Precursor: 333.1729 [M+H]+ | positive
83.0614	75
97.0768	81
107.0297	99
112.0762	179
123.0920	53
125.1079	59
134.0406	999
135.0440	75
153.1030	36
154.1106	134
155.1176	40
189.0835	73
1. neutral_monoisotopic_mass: 332.1649
2. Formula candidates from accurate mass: C10H21FN10S (+0.3 ppm), C17H21FN4O2 (+2.3 ppm), C13H26F2O7 (+2.9 ppm), C17H30ClO2P (-4.7 ppm); 42 CHNOPSFCl formulas within 10 ppm
3. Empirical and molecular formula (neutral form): C17H21FN4O2
4. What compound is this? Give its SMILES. N#Cc1ccc(F)c(CN2CCN(C3(C(N)=O)CCOC3)CC2)c1
5. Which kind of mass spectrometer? Bruker timsTOF Pro 2
6. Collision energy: 60 eV
7. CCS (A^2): 175.5
